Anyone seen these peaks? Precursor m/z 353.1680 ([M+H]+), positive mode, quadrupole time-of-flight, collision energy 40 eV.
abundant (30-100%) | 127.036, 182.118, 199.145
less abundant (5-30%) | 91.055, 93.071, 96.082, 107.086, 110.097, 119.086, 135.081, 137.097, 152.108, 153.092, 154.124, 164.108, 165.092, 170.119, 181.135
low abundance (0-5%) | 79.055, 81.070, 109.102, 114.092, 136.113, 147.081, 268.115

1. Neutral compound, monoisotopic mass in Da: 352.1598
2. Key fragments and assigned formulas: 199.145 C10H19N2O2+; 170.119 C9H16NO2+; 127.036 C7H5F2+
3. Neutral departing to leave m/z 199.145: C8H4F2O
4. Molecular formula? C18H22F2N2O3
5. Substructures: amide, benzene ring, piperidine, aryl fluoride
6. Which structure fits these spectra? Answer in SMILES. NC(=O)C1CCOC1C1CCN(C(=O)Cc2ccc(F)cc2F)CC1
7. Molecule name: (2R,3S)-2-{1-[2-(2,4-difluorophenyl)acetyl]piperidin-4-yl}oxolane-3-carboxamide
